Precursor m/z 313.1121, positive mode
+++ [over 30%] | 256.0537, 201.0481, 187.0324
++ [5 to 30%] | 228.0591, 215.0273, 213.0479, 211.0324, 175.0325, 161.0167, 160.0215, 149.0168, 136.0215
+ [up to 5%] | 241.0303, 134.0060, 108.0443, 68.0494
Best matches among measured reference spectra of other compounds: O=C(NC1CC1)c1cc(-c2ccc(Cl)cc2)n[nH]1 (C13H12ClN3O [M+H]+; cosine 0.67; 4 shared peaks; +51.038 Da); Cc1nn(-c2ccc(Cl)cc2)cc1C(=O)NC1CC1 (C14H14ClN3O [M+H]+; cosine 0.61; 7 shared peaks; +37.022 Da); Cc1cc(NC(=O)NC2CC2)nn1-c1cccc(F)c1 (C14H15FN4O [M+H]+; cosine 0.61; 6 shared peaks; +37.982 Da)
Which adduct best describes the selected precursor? [M+H]+
Based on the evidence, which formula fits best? C16H16N4OS
Peak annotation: 256.0537 C13H10N3OS+; 241.0303 C12H7N3OS+; 215.0273 C11H7N2OS+; 136.0215 C7H6NS+; 134.0060 C7H4NS+; 68.0494 C4H6N+
Compound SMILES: CC(=NC1CC1)c1c(C)[nH]n(-c2nc3ccccc3s2)c1=O
Instrument: Orbitrap ID-X
CE: NCE 60%
